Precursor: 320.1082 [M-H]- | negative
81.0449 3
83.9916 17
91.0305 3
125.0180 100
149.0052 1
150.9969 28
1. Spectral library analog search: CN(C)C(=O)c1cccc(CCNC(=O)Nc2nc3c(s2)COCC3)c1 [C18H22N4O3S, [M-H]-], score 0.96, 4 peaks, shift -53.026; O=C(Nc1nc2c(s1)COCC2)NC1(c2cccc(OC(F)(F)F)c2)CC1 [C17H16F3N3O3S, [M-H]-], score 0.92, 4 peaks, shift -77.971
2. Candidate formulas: C7H21ClFN7O2S (+1.5 ppm), C15H19N3O3S (+2.4 ppm), C12H17F6NO2 (-2.7 ppm), C7H15F4N7O3 (-5.5 ppm); 53 CHNOPSFCl formulas within 10 ppm
3. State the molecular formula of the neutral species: C15H19N3O3S
4. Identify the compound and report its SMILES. C12CC1C1CC(CNC(=O)Nc3nc4c(s3)COCC4)C2O1
5. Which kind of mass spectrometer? Bruker timsTOF Pro 2
6. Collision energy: 60 eV
7. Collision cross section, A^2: 184.3
